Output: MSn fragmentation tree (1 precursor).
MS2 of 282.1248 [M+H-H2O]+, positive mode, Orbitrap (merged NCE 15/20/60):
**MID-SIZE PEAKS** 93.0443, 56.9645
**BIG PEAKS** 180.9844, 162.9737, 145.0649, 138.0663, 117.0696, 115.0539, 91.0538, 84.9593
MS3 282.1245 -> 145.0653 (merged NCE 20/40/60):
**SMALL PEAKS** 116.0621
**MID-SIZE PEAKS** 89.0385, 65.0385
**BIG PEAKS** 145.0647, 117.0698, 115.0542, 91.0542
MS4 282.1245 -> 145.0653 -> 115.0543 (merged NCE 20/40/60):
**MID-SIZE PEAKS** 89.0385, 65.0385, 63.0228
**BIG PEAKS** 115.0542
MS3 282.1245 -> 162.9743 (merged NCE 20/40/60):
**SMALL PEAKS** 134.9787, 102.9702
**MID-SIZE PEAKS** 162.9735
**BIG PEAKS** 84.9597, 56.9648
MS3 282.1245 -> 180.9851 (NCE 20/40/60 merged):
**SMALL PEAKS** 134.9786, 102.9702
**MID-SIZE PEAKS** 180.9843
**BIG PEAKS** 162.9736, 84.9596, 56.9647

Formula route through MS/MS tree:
C16H16N3O2+ -(C6H7N3O)-> C10H9O+ -(CH2O)-> C9H7+
formula: C16H17N3O3
name: 2-benzyl-3-[(6-methylpyrimidin-4-yl)formamido]propanoic acid
smiles: Cc1cc(C(=O)NCC(Cc2ccccc2)C(=O)O)ncn1
